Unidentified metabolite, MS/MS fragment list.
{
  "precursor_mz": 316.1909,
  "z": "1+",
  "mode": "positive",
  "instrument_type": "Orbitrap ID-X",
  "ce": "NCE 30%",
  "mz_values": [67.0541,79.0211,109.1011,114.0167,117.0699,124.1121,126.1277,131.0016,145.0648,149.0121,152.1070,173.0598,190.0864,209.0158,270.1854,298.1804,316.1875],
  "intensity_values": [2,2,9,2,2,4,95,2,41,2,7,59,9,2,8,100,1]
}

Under [M+H]+, neutral M equals 316.1909 - 1.0073 = 315.1836 Da.
Candidates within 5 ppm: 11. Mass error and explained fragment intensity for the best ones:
C10H27FN5O3P +0.2 ppm, 79%
C19H25NO3 +0.6 ppm, 97%
C12H25N7OS -1.6 ppm, 64%
C9H23F2N7O3 +1.8 ppm, 73%
The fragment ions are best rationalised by C19H25NO3 (delta +0.6 ppm, RDBE 8).
Peak-by-peak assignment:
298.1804 C19H24NO2+, loss of water (H2O)
173.0598 C11H9O2+, loss of C8H17NO
145.0648 C10H9O+, loss of C9H17NO2
126.1277 C8H16N+, loss of C11H10O3
109.1011 C8H13+, loss of C11H13NO3
Bond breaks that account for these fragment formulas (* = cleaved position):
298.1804 *C(=O)C(CC(=O)N1CC2CCCCC2C1)Cc1ccccc1
173.0598 *C(=O)CC(Cc1ccccc1)C(*)=O
126.1277 *N1CC2CCCCC2C1
109.1011 *CC1CCCCC1C*
Identity: Mitiglinide, C19H25NO3, structure O=C(O)C(CC(=O)N1CC2CCCCC2C1)Cc1ccccc1.
